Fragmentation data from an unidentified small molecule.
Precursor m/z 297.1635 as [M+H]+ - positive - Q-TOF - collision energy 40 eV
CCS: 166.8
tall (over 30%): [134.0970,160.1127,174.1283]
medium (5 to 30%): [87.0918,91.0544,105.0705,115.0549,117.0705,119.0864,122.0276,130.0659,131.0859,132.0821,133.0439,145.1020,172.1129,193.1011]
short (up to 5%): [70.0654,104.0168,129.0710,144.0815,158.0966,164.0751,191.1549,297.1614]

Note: [M+H]+ assumed; M = 297.1635 - 1.0073 = 296.1562 Da.
Within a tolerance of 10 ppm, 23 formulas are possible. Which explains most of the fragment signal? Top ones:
C13H18F2N6 +0.4 ppm, 99%
C15H24N2O2S +1.3 ppm, 100%
C15H21FN2O3 +8.8 ppm, 94%
Assigned: C15H24N2O2S; ppm error +1.3; rings + double bonds 5.
With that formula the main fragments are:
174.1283 C12H16N+, loss of C3H9NO2S
160.1127 C11H14N+, loss of C4H11NO2S
134.0970 C9H12N+, loss of C6H13NO2S
132.0821 C9H10N+, loss of C6H15NO2S
131.0859 C10H11+, loss of C5H14N2O2S
122.0276 C3H8NO2S+, loss of C12H17N
119.0864 C9H11+, loss of C6H14N2O2S
117.0705 C9H9+, loss of C6H16N2O2S
105.0705 C8H9+, loss of C7H16N2O2S
The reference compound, CC(CNS(=O)(=O)C(C)C)N1CCc2ccccc2C1, has the formula C15H24N2O2S.
Remember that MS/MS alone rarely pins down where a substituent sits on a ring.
